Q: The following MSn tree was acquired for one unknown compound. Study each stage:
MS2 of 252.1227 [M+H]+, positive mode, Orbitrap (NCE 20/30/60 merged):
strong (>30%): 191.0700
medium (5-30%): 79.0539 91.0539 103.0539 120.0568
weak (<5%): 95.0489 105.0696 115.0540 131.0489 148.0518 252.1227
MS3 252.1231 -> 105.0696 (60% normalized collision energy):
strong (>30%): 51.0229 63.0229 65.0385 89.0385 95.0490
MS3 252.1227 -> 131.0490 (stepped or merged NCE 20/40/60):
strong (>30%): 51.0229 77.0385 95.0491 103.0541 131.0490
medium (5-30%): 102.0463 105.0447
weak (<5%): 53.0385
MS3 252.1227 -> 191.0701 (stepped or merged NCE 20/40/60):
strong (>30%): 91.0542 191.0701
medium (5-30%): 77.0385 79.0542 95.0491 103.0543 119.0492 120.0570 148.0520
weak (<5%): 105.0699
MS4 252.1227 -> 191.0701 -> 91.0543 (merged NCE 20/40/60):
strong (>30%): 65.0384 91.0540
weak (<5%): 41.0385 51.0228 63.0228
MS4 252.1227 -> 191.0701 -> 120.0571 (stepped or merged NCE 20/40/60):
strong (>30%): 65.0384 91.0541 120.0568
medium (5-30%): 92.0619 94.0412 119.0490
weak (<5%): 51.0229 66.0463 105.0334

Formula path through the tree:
C13H18NO4+ -(C5H9NO4)-> C8H9+
C13H18NO4+ -(C4H11NO3)-> C9H7O+
C13H18NO4+ -(C2H7NO)-> C11H11O3+ -(C4H4O3)-> C7H7+
C13H18NO4+ -(C2H7NO)-> C11H11O3+ -(C3H3O2)-> C8H8O+
Empirical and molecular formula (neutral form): C13H17NO4
To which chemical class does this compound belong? Benzene and substituted derivatives / Benzoic acids and derivatives
Best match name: Alibendol
Give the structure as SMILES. C=CCc1cc(OC)c(O)c(C(=O)NCCO)c1
